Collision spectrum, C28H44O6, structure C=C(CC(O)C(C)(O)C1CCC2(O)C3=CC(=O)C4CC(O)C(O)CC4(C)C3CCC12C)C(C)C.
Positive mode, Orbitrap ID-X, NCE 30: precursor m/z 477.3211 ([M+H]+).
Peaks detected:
strong (>30%): 219.138 [C14H19O2+] 179.144 [C12H19O+] 173.096 [C12H13O+] 145.101 [C11H13+] 139.111 [C9H15O+] 121.101 [C9H13+] 119.085 [C9H11+] 111.080 [C7H11O+] 107.086 [C8H11+] 95.085 [C7H11+] 83.085 [C6H11+]
